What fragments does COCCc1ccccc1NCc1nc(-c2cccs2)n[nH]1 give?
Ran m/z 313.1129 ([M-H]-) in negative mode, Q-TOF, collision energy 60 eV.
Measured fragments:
163.021 377
135.015 158
134.008 39
118.067 81 C8H8N-
116.051 271 C8H6N-
107.992 180
94.997 999
